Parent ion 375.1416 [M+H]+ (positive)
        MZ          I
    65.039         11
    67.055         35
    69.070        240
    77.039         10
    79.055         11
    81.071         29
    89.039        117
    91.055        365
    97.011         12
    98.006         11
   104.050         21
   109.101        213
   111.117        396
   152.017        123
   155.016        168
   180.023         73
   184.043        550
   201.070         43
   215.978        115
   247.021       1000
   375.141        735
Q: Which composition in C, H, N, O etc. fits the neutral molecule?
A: C16H26N2O4S2
Q: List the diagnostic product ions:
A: 91.055 = benzyl/tropylium
Q: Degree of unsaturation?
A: 5
Q: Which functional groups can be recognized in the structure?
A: sulfonamide; benzene ring
Q: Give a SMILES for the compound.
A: CNS(=O)(=O)c1cccc(CNS(=O)(=O)CC2(C)CCCCC2)c1
Q: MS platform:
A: Bruker timsTOF Pro 2
Q: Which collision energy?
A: 20/40/60 eV combined
Q: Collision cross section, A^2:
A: 185.1
